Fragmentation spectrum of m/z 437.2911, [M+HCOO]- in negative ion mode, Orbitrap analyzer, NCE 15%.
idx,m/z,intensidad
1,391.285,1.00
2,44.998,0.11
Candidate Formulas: C24H40O4 (+0.6 ppm), C15H34F2N10 (-1.8 ppm), C21H41FO5 (-2.3 ppm); 11 CHNOPSFCl formulas within 5 ppm
Formula: C24H40O4
Smiles: CC(CCC(=O)O)C1CCC2C3C(O)CC4CC(O)CCC4(C)C3CCC12C
Reported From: Homo sapiens
